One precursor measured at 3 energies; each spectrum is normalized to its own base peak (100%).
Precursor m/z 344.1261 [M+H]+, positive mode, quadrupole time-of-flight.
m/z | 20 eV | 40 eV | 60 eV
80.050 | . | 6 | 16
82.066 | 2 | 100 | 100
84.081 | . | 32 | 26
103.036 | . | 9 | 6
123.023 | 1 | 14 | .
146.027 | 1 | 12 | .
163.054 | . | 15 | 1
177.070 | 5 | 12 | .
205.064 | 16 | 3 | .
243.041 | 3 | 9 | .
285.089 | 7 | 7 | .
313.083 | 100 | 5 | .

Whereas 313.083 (C11H16F3N2O3S+) is the most intense fragment under gentle conditions, 82.066 (C5H8N+) prevails under harsh ones.
fragments	313.083 C11H16F3N2O3S+, 205.064 C7H13N2O3S+, 177.070 C6H13N2O2S+, 163.054 C5H11N2O2S+, 146.027 C5H8NO2S+, 84.081 C5H10N+, 82.066 C5H8N+
formula	C12H20F3N3O3S
smiles	CNS(=O)(=O)N1CCC(C(=O)NC(C2CC2)C(F)(F)F)CC1
